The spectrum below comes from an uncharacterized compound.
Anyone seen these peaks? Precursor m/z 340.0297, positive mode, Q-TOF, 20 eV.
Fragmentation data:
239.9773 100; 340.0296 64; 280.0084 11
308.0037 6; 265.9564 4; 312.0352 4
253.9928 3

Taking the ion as [M+H]+, the neutral mass is 340.0297 - 1.0073 = 339.0224 Da.
Allowing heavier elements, C13H14BrN3O3 fits at +1.7 ppm (RDBE 8).
Diagnostic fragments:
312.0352 C12H15BrN3O2+, loss of carbon monoxide (CO)
308.0037 C12H11BrN3O2+, loss of methanol (CH4O)
280.0084 C11H11BrN3O+, loss of C2H4O2
265.9564 C9H5BrN3O2+, loss of C4H10O
239.9773 C8H7BrN3O+, loss of C5H8O2
Putative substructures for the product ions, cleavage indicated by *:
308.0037 *C(CC)C(=O)Nc1cc(-c2ccc(Br)o2)ncn1
265.9564 *C(=O)Nc1cc(-c2ccc(Br)o2)ncn1
239.9773 *Nc1cc(-c2ccc(Br)o2)ncn1
Compound: CCC(OC)C(=O)Nc1cc(-c2ccc(Br)o2)ncn1; Formula: C13H14BrN3O3
